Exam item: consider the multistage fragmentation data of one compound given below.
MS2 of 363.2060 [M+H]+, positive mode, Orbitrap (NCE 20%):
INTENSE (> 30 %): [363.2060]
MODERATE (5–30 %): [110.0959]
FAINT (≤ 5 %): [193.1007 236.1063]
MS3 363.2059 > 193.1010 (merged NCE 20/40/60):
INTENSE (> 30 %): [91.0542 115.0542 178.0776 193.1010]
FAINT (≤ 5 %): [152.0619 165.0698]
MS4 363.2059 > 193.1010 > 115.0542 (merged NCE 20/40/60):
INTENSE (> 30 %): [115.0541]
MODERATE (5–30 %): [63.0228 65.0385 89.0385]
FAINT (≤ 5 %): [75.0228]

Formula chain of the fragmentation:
C23H27N2O2+ -(C8H14N2O2)-> C15H13+ -(C6H6)-> C9H7+
- What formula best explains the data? C23H26N2O2
- Molecular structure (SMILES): O=C(OC1CN2CCC1CC2)N1CCc2ccccc2C1c1ccccc1
- What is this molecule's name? Solifenacin
